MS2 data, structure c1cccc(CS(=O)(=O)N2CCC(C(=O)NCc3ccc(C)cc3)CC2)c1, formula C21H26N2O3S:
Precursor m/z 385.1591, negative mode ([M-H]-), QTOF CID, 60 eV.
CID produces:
#Ion m/z	int
78.974	100.0
231.150	41.9
229.135	19.8
170.026	12.5
202.124	7.1
146.060	5.5
63.963	5.0
118.066	4.0
109.053	3.5
206.061	2.8
110.060	2.3
